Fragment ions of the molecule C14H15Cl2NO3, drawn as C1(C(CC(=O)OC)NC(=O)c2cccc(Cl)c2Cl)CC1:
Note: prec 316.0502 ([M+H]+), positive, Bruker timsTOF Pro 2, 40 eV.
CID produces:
mz 67.054 intensity 18 C5H7+
mz 85.065 intensity 97 C5H9O+
mz 95.049 intensity 22 C6H7O+
mz 144.961 intensity 19 C6H3Cl2+
mz 172.956 intensity 100 C7H3Cl2O+
mz 189.982 intensity 10 C7H6Cl2NO+
